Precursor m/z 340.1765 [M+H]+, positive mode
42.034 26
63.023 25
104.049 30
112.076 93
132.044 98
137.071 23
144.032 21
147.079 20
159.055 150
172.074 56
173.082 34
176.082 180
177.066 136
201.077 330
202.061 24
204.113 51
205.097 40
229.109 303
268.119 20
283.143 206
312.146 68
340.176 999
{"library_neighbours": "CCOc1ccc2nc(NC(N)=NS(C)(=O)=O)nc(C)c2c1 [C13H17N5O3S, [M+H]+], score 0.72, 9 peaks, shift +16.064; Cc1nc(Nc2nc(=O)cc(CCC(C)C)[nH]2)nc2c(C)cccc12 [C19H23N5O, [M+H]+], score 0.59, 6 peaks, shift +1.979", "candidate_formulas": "C18H21N5O2 (-0.9 ppm), C15H25ClF3N3 (+0.9 ppm), C13H22ClN9 (+1.6 ppm), C10H23ClFN9O (-1.7 ppm); 16 CHNOPSFCl formulas within 5 ppm", "formula": "C18H21N5O2", "rdbe": "11", "smiles": "CCOc1ccc2nc(Nc3nc(=O)c(CC)c(C)[nH]3)nc(C)c2c1", "instrument": "Orbitrap ID-X, MSn scans merged into one pseudo-MS2", "collision_energy": "NCE 20/40/60 merged"}
